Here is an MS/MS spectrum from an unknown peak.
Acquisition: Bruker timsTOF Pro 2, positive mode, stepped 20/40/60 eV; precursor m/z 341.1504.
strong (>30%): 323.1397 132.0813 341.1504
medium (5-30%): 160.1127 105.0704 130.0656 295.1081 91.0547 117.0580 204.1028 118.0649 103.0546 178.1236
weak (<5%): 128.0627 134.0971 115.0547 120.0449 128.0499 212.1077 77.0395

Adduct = [M+H]+
Formula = C19H20N2O4
Name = N-(2-hydroxyphenyl)-2-(2-oxo-1,3-oxazinan-3-yl)-3-phenylpropanamide
Smiles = O=C(Nc1ccccc1O)C(Cc1ccccc1)N1CCCOC1=O
